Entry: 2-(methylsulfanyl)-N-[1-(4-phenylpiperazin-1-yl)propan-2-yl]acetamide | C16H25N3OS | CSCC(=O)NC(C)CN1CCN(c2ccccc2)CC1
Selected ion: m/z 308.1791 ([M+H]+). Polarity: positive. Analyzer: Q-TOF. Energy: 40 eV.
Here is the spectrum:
BEGIN PEAKS
- (88.0220, 30) [C3H6NS+]
- (98.0969, 7) [C6H12N+]
- (99.0684, 5) [C5H9NO+]
- (104.0497, 3) [C7H6N+]
- (120.0813, 9) [C8H10N+]
- (128.0532, 3) [C6H10NS+]
- (132.0812, 7) [C9H10N+]
- (146.0640, 100) [C6H12NOS+]
- (160.1000, 6) [C10H12N2+]
- (163.1234, 7) [C10H15N2+]
- (188.1319, 2) [C12H16N2+]
- (203.1551, 6) [C13H19N2+]
END PEAKS
